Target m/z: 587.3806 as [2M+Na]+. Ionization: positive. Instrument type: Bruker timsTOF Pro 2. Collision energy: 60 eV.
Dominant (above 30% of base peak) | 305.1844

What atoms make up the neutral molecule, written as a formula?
C15H26N2O3
Calculated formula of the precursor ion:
C30H52N4NaO6+
